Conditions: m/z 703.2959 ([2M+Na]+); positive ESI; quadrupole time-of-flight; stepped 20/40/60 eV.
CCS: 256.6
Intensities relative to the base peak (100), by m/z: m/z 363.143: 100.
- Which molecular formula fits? C18H20N4O3
